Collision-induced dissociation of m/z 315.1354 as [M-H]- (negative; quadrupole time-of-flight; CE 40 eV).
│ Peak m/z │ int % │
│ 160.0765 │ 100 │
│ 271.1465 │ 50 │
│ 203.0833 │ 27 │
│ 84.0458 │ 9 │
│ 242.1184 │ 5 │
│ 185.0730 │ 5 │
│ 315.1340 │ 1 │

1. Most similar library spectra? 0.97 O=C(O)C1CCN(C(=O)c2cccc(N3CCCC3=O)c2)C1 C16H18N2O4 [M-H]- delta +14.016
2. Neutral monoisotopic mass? 316.1423
3. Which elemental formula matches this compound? C17H20N2O4
4. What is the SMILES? c1ccc(C(=O)N2CCC(C)(C(=O)O)C2)cc1N1CCCC1=O
5. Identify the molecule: 3-methyl-1-[3-(2-oxopyrrolidin-1-yl)benzoyl]pyrrolidine-3-carboxylic acid
